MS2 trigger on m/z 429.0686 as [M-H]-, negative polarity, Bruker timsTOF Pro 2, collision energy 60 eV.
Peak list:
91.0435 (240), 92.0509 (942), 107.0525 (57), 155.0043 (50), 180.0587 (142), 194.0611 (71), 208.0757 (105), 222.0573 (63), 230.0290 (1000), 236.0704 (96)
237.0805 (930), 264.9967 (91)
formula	C21H19ClN2O4S
smiles	CN(Cc1cccc(O)c1)C(=O)c1cc(S(=O)(=O)Nc2ccccc2)ccc1Cl
